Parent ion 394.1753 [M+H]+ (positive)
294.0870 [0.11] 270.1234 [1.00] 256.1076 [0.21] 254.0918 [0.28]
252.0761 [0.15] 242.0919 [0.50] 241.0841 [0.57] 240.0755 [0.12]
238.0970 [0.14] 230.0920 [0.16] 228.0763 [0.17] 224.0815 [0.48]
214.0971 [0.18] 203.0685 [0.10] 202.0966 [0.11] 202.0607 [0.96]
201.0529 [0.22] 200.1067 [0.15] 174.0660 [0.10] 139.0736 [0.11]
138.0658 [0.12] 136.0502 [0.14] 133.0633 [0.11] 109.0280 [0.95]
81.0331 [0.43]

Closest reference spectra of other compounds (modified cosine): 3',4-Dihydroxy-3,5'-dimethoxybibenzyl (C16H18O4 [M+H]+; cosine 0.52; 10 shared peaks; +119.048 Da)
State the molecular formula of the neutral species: C22H23N3O4
What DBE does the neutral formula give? 13
SMILES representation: CC(=C)COc1ccc(-c2nc(N)ncc2Oc2ccccc2OCC)c(O)c1
Which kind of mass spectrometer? Orbitrap ID-X
CE: NCE 60%
